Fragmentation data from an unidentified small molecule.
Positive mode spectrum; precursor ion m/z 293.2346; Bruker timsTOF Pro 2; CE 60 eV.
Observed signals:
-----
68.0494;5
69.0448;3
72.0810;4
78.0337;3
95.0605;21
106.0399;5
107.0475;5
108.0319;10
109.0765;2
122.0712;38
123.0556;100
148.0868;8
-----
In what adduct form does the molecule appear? [M+H]+. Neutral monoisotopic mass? 292.2263. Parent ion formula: C16H29N4O+. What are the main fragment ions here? 123.0556 C6H7N2O+; 122.0712 C6H8N3+; 95.0605 C5H7N2+. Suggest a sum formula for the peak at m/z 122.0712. C6H8N3+. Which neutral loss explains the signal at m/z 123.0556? C10H22N2. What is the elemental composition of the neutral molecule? C16H28N4O. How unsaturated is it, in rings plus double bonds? 5. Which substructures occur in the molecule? amide, tertiary amine, pyrazole. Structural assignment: CC(C)N1CC(NC(=O)c2cnn(CC(C)C)c2CC)C1.
